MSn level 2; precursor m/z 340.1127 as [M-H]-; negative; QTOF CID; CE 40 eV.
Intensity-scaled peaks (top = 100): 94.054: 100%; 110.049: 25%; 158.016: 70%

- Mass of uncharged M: 341.1198
- Candidate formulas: C18H19N3O2S (+0.5 ppm), C13H14F3N7O (-3.6 ppm), C15H17F2N3O4 (+3.7 ppm), C11H22ClFN5O2P (+4.7 ppm), C19H20NO3P (+5.6 ppm); 61 CHNOPSFCl formulas within 10 ppm
- Top-ranked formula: C18H19N3O2S
- Formula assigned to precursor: C18H18N3O2S-
- Identified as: N-{[1,1'-biphenyl]-4-yl}-N,3,5-trimethyl-1H-pyrazole-4-sulfonamide
- Proposed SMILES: Cc1n[nH]c(C)c1S(=O)(=O)N(C)c1ccc(-c2ccccc2)cc1
